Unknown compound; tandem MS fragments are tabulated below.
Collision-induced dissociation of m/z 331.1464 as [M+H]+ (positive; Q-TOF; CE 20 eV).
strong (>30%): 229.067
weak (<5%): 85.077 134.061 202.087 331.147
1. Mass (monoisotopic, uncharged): 330.1380
2. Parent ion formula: C18H20FN2O3+
3. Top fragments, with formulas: 229.067 C14H10FO2+
4. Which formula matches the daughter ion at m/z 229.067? C14H10FO2+
5. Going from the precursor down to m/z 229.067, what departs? C4H10N2O
6. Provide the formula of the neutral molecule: C18H19FN2O3
7. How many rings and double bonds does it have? 10
8. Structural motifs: amide; benzene ring; aryl fluoride
9. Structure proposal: NC(=O)CCCNC(=O)c1cccc(COc2cccc(F)c2)c1
10. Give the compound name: 4-({3-[(3-fluorophenoxy)methyl]phenyl}formamido)butanamide
